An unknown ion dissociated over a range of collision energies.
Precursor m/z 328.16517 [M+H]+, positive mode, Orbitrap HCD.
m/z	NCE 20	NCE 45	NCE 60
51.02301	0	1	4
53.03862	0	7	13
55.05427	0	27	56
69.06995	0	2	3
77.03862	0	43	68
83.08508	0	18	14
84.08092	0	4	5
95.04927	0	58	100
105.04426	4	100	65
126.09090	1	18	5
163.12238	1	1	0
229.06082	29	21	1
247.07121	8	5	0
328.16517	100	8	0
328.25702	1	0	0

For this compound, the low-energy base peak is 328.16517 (C18H22N3O3+) and the high-energy base peak is 95.04927 (C6H7O+).
Question: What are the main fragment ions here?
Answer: 229.06082 C12H9N2O3+; 126.09090 C7H12NO+; 95.04927 C6H7O+; 83.08508 C6H11+; 77.03862 C6H5+; 55.05427 C4H7+; 53.03862 C4H5+
Question: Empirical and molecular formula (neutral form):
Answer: C18H21N3O3
Question: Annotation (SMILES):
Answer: c1c(OC)c(C(=O)N2CCC(C)CC2)nn(-c2ccccc2)c1=O
